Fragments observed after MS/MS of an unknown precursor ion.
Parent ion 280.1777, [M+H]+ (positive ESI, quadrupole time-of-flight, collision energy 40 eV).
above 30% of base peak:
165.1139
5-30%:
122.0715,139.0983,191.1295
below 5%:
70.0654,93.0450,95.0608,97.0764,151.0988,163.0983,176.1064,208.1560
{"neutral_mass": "279.1695", "precursor_ion": "C13H22N5O2+", "fragments": "208.1560 C10H18N5+, 191.1295 C10H15N4+, 165.1139 C8H13N4+, 139.0983 C6H11N4+, 122.0715 C6H8N3+", "formula": "C13H21N5O2", "rdbe": "6", "groups": "carboxylic acid; tertiary amine; aniline nitrogen; piperazine; pyrimidine", "smiles": "CC(C(=O)O)N1CCN(c2ccnc(N(C)C)n2)CC1", "name": "2-{4-[2-(dimethylamino)pyrimidin-4-yl]piperazin-1-yl}propanoic acid"}
